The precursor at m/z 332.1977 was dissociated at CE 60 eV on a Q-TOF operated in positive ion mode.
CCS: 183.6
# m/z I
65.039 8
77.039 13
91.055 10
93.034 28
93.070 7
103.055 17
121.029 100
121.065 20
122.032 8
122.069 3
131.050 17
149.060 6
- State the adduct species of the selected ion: [M+H]+
- Exact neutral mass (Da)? 331.1896
- Give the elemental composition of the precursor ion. C18H26N3O3+
- Exercise: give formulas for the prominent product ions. 131.050 C9H7O+; 121.065 C8H9O+; 121.029 C7H5O2+; 103.055 C8H7+; 93.034 C6H5O+; 91.055 C7H7+; 77.039 C6H5+; 65.039 C5H5+
- Which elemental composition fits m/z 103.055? C8H7+
- what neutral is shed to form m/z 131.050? C9H19N3O2
- Diagnostic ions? 77.039 = phenyl
- Top-ranked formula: C18H25N3O3
- Sum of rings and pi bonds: 8
- Detected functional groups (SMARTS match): amide; tertiary amine; benzene ring; pyrrolidine
- Connectivity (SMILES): CCOc1ccccc1C(=O)NCC(=O)NC1CCN(C2CC2)C1
